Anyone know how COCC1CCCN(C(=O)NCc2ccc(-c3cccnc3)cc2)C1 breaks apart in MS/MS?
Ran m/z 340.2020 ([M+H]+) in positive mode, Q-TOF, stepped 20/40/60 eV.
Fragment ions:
98.097 (14, C6H12N+), 102.055 (3), 130.123 (31, C7H16NO+), 156.102 (9, C8H14NO2+), 167.073 (9, C12H9N+), 168.081 (38, C12H10N+), 169.089 (45, C12H11N+), 211.087 (100, C13H11N2O+), 340.203 (54, C20H26N3O2+)
